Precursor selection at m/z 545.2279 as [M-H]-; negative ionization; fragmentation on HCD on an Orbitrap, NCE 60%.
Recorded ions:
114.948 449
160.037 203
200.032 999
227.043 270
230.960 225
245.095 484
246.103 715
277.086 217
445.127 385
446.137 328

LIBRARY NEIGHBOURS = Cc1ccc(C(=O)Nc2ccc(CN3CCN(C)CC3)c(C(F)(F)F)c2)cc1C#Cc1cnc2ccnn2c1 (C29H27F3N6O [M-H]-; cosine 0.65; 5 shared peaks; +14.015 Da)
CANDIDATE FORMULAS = C30H29F3N6O (-0.6 ppm), C24H45ClFO6PS (+0.9 ppm), C33H36FO4P (+3.0 ppm), C22H42ClF2N4O3PS (-3.7 ppm), C28H31FN8OS (+4.8 ppm); 206 CHNOPSFCl formulas within 5 ppm
FORMULA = C30H29F3N6O
FRAGMENTS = 246.103 C16H12N3-, 227.043 C10H6F3N2O-, 200.032 C9H5F3NO-
SMILES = CCc1ccc(C(=O)Nc2cc(CN3CCN(C)CC3)cc(C(F)(F)F)c2)cc1C#Cc1cnc2ccnn2c1
